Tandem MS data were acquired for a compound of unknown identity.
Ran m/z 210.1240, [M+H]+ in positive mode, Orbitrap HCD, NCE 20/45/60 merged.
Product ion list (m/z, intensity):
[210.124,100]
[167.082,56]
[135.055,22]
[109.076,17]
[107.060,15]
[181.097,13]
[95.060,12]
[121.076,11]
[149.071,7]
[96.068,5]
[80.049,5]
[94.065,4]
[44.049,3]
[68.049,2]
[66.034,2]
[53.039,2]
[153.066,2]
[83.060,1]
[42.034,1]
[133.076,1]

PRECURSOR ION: C10H16N3O2+
FRAGMENTS: 167.082 C8H11N2O2+; 135.055 C7H7N2O+; 109.076 C6H9N2+
FORMULA: C10H15N3O2
GROUPS: ester; methoxy; secondary amine; pyrrolidine; imidazole
SMILES: COC(=O)C1CNCC1c1cncn1C
